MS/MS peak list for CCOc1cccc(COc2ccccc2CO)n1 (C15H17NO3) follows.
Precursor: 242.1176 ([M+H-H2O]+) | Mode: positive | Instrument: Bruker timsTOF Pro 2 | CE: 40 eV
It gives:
large [over 30%]: 80.050 [C5H6N+] | medium [5 to 30%]: 108.045 [C6H6NO+] 136.077 [C8H10NO+] 81.034 91.055 [C7H7+] 196.076 [C13H10NO+] 77.039 [C6H5+] 168.081 [C12H10N+] 93.070 [C7H9+] | small [up to 5%]: 214.086 [C13H12NO2+] 167.074 [C12H9N+] 92.050 [C6H6N+] 186.092 [C12H12NO+] 108.082 [C7H10N+] 141.071 93.057 [C6H7N+]
CCS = 149.7
